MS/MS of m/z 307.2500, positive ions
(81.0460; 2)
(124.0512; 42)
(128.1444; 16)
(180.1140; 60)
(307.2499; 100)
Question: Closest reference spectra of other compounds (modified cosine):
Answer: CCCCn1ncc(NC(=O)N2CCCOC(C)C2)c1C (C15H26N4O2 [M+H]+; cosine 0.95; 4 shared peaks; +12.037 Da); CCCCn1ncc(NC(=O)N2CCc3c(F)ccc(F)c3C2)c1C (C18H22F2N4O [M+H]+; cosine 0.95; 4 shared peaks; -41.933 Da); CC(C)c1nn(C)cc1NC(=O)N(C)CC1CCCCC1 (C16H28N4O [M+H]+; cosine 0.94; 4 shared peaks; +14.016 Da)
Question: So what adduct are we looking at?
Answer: [M+H]+
Question: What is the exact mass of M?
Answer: 306.2420
Question: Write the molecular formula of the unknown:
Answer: C17H30N4O
Question: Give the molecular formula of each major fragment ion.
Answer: 180.1140 C9H14N3O+, 128.1444 C8H18N+, 124.0512 C5H6N3O+
Question: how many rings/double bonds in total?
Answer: 5
Question: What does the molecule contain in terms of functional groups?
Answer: urea; pyrazole
Question: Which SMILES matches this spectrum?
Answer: Cc1c(NC(=O)N2CCCC(C)(C)CC2)cnn1CC(C)C
Question: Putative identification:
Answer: 4,4-dimethyl-N-[5-methyl-1-(2-methylpropyl)-1H-pyrazol-4-yl]azepane-1-carboxamide
Question: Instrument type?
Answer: Bruker timsTOF Pro 2
Question: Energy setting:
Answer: stepped 20/40/60 eV
Question: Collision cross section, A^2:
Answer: 185.0
